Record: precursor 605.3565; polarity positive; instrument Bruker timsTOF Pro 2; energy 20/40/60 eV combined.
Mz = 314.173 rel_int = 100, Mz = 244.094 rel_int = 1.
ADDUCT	[2M+Na]+
NEUTRAL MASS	291.1834
FORMULA	C17H25NO3
SMILES	CCC(C)(C)NC(=O)COc1cccc2c1OC(C)(C)C2
